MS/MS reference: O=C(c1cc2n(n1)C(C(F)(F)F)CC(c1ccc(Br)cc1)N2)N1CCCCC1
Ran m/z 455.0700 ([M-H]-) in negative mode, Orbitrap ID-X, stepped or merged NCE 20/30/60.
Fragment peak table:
       m/e      Abund Annotation
   359.050        100 C16H16BrN4O-
    78.918         88        Br-
   455.068         45 C19H19BrF3N4O-
   435.062         27 C19H18BrF2N4O-
   229.109          9 C12H13N4O-
